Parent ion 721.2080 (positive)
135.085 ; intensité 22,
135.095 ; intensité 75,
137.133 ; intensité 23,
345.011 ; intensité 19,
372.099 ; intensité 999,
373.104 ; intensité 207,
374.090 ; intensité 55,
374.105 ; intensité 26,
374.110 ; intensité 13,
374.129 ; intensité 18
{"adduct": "[2M+Na]+", "formula": "C16H19N3O4S", "fragments": "372.099 C16H19N3NaO4S+", "groups": "sulfonamide; benzene ring; imidazole", "smiles": "O=S(=O)(NCc1cn2c(n1)CCCC2)c1ccc2c(c1)OCCO2", "instrument": "Bruker timsTOF Pro 2", "collision_energy": "60 eV", "ccs": "272.4"}
